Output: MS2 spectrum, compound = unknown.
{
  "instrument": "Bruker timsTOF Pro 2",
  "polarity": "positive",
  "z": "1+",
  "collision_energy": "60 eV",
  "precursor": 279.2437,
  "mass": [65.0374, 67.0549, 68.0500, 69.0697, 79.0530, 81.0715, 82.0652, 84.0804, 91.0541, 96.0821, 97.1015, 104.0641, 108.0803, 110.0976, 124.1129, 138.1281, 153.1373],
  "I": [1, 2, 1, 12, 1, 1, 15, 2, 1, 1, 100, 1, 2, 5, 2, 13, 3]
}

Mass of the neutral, [M+H]+ basis: 279.2437 - 1.0073 = 278.2364 Da
Only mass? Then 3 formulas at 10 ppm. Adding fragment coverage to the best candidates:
C14H31FN2O2 -1.9 ppm, 1%
C17H30N2O +2.2 ppm, 100%
C10H27FN8 +7.7 ppm, 69%
Anyone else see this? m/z 104.0641 fits C8H8+ from C17H30N2O but nothing from C10H27FN8.
In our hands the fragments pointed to C17H30N2O: +2.2 ppm, RDBE 4.
So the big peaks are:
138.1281 C9H16N+, loss of C8H15NO
110.0976 C7H12N+, loss of C10H19NO
97.1015 C7H13+, loss of C10H18N2O
82.0652 C5H8N+, loss of C12H23NO
69.0697 C5H9+, loss of C12H22N2O
The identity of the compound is C1(CC)(C(=O)N2CCC(C3CCNC3)CC2)CCCC1, formula C17H30N2O.
